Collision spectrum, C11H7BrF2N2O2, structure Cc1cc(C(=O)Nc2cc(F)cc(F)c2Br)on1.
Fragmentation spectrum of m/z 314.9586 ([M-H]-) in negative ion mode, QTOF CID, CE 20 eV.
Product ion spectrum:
{78.918   18 = Br-, 205.942   6 = C6H3BrF2N-, 229.942   100, 231.922   28 = C7HBrF2NO-, 235.033   5 = C11H5F2N2O2-, 314.959   99 = C11H6BrF2N2O2-}
CCS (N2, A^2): 153.5
